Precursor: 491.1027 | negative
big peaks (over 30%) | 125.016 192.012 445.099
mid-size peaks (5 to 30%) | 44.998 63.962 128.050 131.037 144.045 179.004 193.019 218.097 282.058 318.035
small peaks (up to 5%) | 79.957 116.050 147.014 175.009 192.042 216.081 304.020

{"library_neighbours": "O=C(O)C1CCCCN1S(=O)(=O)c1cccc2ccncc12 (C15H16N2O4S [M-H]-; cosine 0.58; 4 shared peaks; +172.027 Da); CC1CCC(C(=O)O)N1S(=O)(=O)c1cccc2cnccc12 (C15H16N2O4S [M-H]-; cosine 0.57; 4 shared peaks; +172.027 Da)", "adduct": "[M+HCOO]-", "candidate_formulas": "C12H18ClF3N8O5 (+0.9 ppm), C16H15F5N8S (-3.5 ppm), C22H23ClN2O4S (-5.0 ppm); 165 CHNOPSFCl formulas within 5 ppm", "formula": "C22H23ClN2O4S", "groups": "amide, sulfone, benzene ring, indole, aryl chloride", "smiles": "O=C(Cn1cc(S(=O)(=O)Cc2ccccc2Cl)c2ccccc21)NCC1CCCO1", "instrument": "Orbitrap ID-X", "collision_energy": "merged NCE 15/20/60"}
